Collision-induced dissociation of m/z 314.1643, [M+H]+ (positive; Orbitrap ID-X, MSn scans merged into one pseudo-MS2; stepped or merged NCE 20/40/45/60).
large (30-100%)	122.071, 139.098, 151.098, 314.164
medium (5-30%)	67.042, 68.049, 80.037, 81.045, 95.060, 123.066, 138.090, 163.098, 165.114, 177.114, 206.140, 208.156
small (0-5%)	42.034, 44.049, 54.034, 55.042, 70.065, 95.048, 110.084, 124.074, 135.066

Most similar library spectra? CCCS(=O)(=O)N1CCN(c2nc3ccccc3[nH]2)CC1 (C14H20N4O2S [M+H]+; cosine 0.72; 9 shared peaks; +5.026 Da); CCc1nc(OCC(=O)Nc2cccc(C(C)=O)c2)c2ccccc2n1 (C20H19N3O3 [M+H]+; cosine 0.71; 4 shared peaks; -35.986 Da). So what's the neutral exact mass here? 313.1572. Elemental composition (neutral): C13H23N5O2S. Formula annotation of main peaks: 151.098 C7H11N4+, 139.098 C6H11N4+, 123.066 C5H7N4+, 122.071 C6H8N3+, 81.045 C4H5N2+. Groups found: sulfonamide; piperazine. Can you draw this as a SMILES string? CCCS(=O)(=O)N1CCN(c2cc(N(C)C)cnn2)CC1.
